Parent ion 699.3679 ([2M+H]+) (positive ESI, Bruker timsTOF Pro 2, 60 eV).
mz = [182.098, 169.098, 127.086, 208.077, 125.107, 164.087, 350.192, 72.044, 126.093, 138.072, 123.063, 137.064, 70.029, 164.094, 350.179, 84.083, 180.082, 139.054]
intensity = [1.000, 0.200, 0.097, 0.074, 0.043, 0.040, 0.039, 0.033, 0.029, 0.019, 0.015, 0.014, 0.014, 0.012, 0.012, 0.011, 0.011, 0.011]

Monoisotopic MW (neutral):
349.1802
Predicted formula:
C18H24FN3O3
2D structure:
CC(=O)N1CCC(NC(=O)N2CCOC(c3ccccc3F)C2)CC1
